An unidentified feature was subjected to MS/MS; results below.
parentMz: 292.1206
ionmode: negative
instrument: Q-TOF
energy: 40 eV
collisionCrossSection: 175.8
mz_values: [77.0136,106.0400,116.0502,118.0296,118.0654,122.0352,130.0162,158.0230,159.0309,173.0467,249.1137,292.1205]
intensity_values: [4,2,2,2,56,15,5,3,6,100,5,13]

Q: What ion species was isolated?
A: [M-H]-
Q: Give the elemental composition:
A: C16H15N5O
Q: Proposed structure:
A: Cc1nc2ccc(NC(=O)c3ccnc(C4CC4)c3)cn2n1
Q: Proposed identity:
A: 2-cyclopropyl-N-{2-methyl-[1,2,4]triazolo[1,5-a]pyridin-6-yl}pyridine-4-carboxamide
